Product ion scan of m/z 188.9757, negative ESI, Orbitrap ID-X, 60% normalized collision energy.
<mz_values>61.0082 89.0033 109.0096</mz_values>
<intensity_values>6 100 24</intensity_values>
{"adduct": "[M-H]-", "neutral_mass": "189.9833", "candidate_formulas": "C5H6ClF3S (-0.6 ppm), C6H4FO4P (-0.8 ppm), C7H4ClFO3 (-1.7 ppm), C5F2N2O4 (+1.9 ppm), C10H3ClO2 (+4.3 ppm)", "formula": "C7H4ClFO3", "fragments": "109.0096 C6H2FO-; 89.0033 C6HO-", "smiles": "O=C(O)c1cc(F)cc(Cl)c1O"}
